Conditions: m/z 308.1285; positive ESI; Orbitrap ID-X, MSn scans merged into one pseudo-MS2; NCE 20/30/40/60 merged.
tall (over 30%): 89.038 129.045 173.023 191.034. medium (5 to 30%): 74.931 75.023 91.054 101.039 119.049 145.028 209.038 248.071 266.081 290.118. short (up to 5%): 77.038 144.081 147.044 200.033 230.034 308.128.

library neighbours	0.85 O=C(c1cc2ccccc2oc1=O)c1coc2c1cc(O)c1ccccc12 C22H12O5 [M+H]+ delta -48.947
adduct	[M+H]+
candidate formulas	C19H17NO3 (+1.2 ppm), C11H18F5NO3 (+1.8 ppm), C14H18ClN5O (+4.0 ppm), C13H18N5O2P (+4.6 ppm); 19 CHNOPSFCl formulas within 5 ppm
formula	C19H17NO3
fragments	248.071 C16H10NO2+, 173.023 C10H5O3+, 145.028 C9H5O2+, 119.049 C8H7O+, 75.023 C6H3+
smiles	CC(C)c1ccccc1NC(=O)c1cc2ccccc2c(=O)o1
name	N-(2-isopropylphenyl)-1-oxo-1H-isochromene-3-carboxamide
